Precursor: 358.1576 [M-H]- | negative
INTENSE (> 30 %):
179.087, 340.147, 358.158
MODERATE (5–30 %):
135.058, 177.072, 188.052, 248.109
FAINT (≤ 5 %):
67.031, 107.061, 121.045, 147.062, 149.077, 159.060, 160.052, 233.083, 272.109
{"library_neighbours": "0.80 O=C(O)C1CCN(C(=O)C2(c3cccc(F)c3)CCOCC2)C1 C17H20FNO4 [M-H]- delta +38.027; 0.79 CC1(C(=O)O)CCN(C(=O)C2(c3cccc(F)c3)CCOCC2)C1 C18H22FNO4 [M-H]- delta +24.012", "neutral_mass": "359.1645", "formula": "C19H22FN3O3", "rdbe": "10", "smiles": "O=C(NC1CC(O)C1n1cccn1)C1(c2cccc(F)c2)CCOCC1", "instrument": "Bruker timsTOF Pro 2", "collision_energy": "stepped 20/40/60 eV", "ccs": "178.6"}
